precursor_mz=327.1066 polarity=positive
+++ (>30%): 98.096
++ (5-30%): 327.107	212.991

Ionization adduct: [M+H]+. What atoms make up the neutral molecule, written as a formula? C15H23BrN2O. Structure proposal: CCOc1ccc(Br)cc1CNCC1CCNCC1. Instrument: Orbitrap ID-X. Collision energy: NCE 20.
